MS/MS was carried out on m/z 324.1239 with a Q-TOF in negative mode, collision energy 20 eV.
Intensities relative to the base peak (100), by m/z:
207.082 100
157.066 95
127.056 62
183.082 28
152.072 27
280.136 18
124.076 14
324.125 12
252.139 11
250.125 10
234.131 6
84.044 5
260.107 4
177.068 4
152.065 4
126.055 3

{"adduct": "[M-H]-", "formula": "C19H19NO4", "groups": "carboxylic acid; amide; benzene ring", "smiles": "O=C(N1CC(OCc2cccc3ccccc23)C1)C1(C(=O)O)CC1", "name": "1-{3-[(naphthalen-1-yl)methoxy]azetidine-1-carbonyl}cyclopropane-1-carboxylic acid"}
